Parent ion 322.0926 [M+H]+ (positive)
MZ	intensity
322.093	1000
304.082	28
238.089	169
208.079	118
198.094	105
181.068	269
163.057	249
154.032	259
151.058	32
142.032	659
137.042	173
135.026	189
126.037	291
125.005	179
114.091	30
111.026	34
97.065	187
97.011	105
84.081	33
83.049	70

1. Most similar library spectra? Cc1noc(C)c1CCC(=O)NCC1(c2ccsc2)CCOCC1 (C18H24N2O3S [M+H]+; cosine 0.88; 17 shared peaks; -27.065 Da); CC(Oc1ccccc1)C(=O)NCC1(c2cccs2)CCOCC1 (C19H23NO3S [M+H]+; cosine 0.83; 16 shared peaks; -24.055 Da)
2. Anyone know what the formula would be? C16H19NO2S2
3. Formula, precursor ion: C16H20NO2S2+
4. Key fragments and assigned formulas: 181.068 C10H13OS+; 163.057 C10H11S+; 154.032 C7H8NOS+; 142.032 C6H8NOS+; 135.026 C8H7S+; 126.037 C6H8NS+; 125.005 C6H5OS+; 97.065 C6H9O+
5. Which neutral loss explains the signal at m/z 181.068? C6H7NOS
6. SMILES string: O=C(Cc1cccs1)NCC1(c2cccs2)CCOCC1
7. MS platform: Orbitrap ID-X
8. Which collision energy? NCE 20%
